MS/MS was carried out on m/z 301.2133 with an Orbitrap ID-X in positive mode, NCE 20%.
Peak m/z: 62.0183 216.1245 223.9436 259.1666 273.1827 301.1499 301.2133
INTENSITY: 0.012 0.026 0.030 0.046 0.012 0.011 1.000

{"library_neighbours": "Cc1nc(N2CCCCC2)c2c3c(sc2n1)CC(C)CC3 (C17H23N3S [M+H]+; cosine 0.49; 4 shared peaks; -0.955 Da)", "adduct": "[M+H]+", "neutral_mass": "300.2062", "candidate_formulas": "C16H24N6 (-0.7 ppm), C18H27F3 (-1.5 ppm), C15H28N2O4 (+3.7 ppm), C13H25FN6O (-4.5 ppm)", "formula": "C16H24N6", "smiles": "CC(C)N1CCN(c2ccc3nnc(C4CCC4)n3n2)CC1", "name": "1-{3-CYCLOBUTYL-[1,2,4]TRIAZOLO[4,3-B]PYRIDAZIN-6-YL}-4-(PROPAN-2-YL)PIPERAZINE"}
